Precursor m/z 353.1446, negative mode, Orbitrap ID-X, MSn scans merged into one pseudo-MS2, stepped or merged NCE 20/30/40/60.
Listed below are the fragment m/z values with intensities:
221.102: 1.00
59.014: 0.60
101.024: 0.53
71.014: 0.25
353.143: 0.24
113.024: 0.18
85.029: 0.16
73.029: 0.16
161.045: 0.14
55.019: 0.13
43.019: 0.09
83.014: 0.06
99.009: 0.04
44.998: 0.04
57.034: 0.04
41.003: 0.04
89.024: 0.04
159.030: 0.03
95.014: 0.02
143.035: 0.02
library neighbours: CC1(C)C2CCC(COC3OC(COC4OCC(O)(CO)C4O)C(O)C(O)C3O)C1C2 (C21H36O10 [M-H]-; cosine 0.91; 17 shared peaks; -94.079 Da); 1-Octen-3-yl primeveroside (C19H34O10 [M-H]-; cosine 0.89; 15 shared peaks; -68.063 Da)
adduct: [M-H]-
neutral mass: 354.1526
candidate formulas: C14H25F2N2O4P (-0.3 ppm), C13H21F3N4O4 (+1.1 ppm), C16H23FN4O2S (-2.0 ppm), C14H26O10 (-2.0 ppm); 31 CHNOPSFCl formulas within 5 ppm
formula: C14H26O10
precursor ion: C14H25O10-
fragments: 221.102 C9H17O6-; 161.045 C6H9O5-; 113.024 C5H5O3-; 101.024 C4H5O3-; 85.029 C4H5O2-; 73.029 C3H5O2-; 71.014 C3H3O2-; 59.014 C2H3O2-
neutral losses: C5H8O4 (an anhydropentose) to 221.102
diagnostic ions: 113.024 = hexuronic-acid or hexose ring fragment, 59.014 = acetate or sugar cross-ring ion
smiles: CCCOC1OC(CO)C(O)C(O)C1OC1OCC(O)C(O)C1O
